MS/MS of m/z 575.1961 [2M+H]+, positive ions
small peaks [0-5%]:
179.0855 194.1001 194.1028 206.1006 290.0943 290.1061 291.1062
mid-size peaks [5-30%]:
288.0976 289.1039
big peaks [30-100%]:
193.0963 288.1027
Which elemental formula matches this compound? C11H17N3O4S
Which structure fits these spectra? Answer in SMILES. Cc1cc(C(=O)N2CCCC(NS(C)(=O)=O)C2)on1
MS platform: Bruker timsTOF Pro 2
CE: 40 eV
CCS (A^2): 216.5
